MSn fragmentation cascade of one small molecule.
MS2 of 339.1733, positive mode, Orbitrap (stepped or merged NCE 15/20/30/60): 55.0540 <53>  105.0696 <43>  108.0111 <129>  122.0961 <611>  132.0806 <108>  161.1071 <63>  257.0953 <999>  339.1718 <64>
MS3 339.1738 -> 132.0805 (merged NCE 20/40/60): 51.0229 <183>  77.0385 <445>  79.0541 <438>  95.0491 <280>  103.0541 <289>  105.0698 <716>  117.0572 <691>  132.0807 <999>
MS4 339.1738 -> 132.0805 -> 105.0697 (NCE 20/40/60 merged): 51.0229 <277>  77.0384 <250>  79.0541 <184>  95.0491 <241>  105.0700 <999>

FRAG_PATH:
C17H27N2O3S+ -(C8H17NO3S)-> C9H10N+ -(CHN)-> C8H9+
Q: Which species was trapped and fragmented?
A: [M+H]+
Q: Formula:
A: C17H26N2O3S
Q: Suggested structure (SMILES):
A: Cc1ccc(C)c(NC(=O)CN(C2CCCCC2)S(C)(=O)=O)c1
